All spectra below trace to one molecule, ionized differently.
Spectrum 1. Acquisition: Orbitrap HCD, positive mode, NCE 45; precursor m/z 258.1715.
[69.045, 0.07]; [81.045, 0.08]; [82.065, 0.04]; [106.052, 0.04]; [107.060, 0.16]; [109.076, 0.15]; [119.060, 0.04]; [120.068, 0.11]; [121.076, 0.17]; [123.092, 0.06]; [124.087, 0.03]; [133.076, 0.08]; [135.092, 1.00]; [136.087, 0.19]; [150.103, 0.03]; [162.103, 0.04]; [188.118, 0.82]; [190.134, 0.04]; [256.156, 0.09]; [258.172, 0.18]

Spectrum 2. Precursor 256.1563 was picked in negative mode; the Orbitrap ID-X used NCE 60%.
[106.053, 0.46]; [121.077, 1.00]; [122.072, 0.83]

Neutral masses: 257.1642 from 258.1715 as [M+H]+, 257.1636 from 256.1563 as [M-H]-.
Formula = C14H19N5
Fragments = from the [M+H]+ precursor, 188.118 C11H14N3+; 136.087 C7H10N3+; 135.092 C8H11N2+; 121.076 C7H9N2+; 107.060 C6H7N2+
Smiles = Cc1cnc(C)c(N2CCC(c3ncc[nH]3)CC2)n1
